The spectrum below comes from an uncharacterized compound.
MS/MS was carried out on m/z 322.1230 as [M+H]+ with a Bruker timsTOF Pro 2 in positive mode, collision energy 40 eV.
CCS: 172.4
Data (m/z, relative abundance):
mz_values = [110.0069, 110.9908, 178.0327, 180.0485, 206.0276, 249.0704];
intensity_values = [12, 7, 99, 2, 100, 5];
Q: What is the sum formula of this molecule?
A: C15H19N3O3S
Q: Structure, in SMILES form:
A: Cc1oc(-c2ccsc2)nc1CC(=O)NC(C)C(=O)N(C)C
